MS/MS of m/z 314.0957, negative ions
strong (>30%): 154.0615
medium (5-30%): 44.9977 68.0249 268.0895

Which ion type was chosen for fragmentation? [M+HCOO]-
Candidate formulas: C12H13F2N3O2 (-0.3 ppm), C7H14ClF2N7 (+2.9 ppm), C15H15N3S (-4.4 ppm), C8H20N3O3PS (+4.5 ppm); 11 CHNOPSFCl formulas within 5 ppm
What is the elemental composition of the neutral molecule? C12H13F2N3O2
Formula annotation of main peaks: 268.0895 C12H12F2N3O2-; 154.0615 C6H8N3O2-; 68.0249 C2H2N3-
Which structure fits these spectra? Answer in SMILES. c1(F)ccc(C(O)(Cn2cncn2)C(C)O)c(F)c1
Instrument: Orbitrap ID-X
Which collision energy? NCE 20%
